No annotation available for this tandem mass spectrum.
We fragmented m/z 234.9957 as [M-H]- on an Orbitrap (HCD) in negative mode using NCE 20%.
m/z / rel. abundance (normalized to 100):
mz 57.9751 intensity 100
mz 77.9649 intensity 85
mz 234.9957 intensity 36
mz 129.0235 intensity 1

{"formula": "C5H8N4O3S2", "name": "methazolamide", "smiles": "c1(S(N)(=O)=O)nn(C)c(=NC(C)=O)s1"}
